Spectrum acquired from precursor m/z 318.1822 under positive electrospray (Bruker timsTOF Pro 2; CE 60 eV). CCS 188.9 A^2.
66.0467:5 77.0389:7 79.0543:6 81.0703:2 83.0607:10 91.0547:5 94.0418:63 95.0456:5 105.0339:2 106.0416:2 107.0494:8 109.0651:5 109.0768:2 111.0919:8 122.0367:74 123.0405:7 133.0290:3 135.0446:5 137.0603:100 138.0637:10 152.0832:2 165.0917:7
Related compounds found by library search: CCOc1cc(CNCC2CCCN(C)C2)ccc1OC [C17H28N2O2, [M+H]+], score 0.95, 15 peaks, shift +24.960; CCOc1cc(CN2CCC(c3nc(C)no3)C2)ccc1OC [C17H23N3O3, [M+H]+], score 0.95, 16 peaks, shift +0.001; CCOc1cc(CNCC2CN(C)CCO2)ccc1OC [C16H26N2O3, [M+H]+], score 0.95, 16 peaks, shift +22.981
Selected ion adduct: [M+H]+
Predicted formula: C17H23N3O3
Molecular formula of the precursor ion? C17H24N3O3+
IHD? 8
What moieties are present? amide; methoxy; benzene ring; pyrazole
Resolved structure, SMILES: CCOc1cc(CNC(=O)c2cc(CC)nn2C)ccc1OC
